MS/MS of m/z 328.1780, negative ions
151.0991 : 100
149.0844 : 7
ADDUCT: [M-H]-
CANDIDATE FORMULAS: C17H23N5O2 (+0.3 ppm), C9H25ClFN9O (-0.6 ppm), C11H29Cl2N7 (-2.7 ppm), C14H29F2NO3S (+5.0 ppm), C17H28FNO2S (+8.5 ppm); 26 CHNOPSFCl formulas within 10 ppm
FORMULA: C17H23N5O2
FRAGMENTS: 151.0991 C7H11N4-; 149.0844 C7H9N4-
RDBE: 9
NAME: N-[(2-ethoxyphenyl)methyl]-4-(4H-1,2,4-triazol-3-yl)piperidine-1-carboxamide
SMILES: CCOc1ccccc1CNC(=O)N1CCC(c2nnc[nH]2)CC1
INSTRUMENT: Bruker timsTOF Pro 2
COLLISION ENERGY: 40 eV
CCS: 178.4
